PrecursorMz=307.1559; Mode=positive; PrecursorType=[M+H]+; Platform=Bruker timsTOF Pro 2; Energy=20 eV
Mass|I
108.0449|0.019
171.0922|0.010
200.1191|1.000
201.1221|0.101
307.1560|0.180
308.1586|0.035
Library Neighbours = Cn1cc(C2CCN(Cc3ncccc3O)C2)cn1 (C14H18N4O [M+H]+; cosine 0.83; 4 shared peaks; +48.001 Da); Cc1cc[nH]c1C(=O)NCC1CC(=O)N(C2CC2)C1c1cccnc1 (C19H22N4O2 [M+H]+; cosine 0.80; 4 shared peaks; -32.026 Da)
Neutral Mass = 306.1481
Candidate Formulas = C18H18N4O (+1.8 ppm), C8H19FN10S (-4.1 ppm), C10H22F4N4S (-4.9 ppm), C9H21F3N4O4 (-9.4 ppm); 28 CHNOPSFCl formulas within 10 ppm
Formula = C18H18N4O
Precursor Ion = C18H19N4O+
Fragments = 200.1191 C12H14N3+
Smiles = c1ccccc1-n1ncc2c1CCN(C(=O)c1[nH]ccc1C)C2
